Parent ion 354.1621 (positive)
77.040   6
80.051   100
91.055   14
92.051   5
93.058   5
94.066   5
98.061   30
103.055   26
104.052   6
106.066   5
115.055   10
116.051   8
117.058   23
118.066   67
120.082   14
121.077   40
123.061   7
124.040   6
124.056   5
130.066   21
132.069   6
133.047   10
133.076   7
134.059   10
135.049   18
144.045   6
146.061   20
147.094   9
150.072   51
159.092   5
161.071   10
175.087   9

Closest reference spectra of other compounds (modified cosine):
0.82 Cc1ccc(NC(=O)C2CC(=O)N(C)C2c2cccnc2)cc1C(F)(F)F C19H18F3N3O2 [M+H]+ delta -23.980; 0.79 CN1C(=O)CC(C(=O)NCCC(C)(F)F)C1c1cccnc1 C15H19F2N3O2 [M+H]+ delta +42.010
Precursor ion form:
[M+H]+
Write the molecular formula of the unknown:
C20H20FN3O2
SMILES:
CN1C(=O)CC(C(=O)Nc2ccc(F)c(C3CC3)c2)C1c1cccnc1
So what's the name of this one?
rac-(2R,3R)-N-(3-cyclopropyl-4-fluorophenyl)-1-methyl-5-oxo-2-(pyridin-3-yl)pyrrolidine-3-carboxamide
Instrument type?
Bruker timsTOF Pro 2
Which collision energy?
60 eV
CCS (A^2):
198.9
